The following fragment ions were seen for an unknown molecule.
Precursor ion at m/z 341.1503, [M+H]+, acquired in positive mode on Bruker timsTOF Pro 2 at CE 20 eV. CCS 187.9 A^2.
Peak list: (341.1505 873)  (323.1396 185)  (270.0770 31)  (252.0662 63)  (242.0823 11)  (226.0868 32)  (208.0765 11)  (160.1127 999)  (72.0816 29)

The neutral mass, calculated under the [M+H]+ assumption, is 341.1503 - 1.0073 = 340.1430 Da.
Filtering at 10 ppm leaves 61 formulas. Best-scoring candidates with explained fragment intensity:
C10H22FN6O4P +1.8 ppm, 98%
C19H20N2O4 +2.1 ppm, 98%
C9H18F2N8O4 +3.3 ppm, 98%
Parsimony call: C19H20N2O4 (+2.1 ppm, RDBE 11) beats C9H18F2N8O4, which covers the fragments equally but needs more heteroatom kinds.
My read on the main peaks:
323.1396 C19H19N2O3+, loss of water (H2O)
270.0770 C15H12NO4+, loss of pyrrolidine (C4H9N)
252.0662 C15H10NO3+, loss of C4H11NO
226.0868 C14H12NO2+, loss of C5H9NO2
160.1127 C11H14N+, loss of C8H7NO4
Substructure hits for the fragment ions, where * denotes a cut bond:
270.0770 *C(C(=O)Nc1ccc(O)c(C(=O)O)c1)c1ccccc1
226.0868 *c1cc(NC(=O)C(*)c2ccccc2)ccc1O
160.1127 *C(c1ccccc1)N1CCCC1
Identified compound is 2-hydroxy-5-[2-phenyl-2-(pyrrolidin-1-yl)acetamido]benzoic acid; C19H20N2O4; O=C(O)c1cc(NC(=O)C(c2ccccc2)N2CCCC2)ccc1O
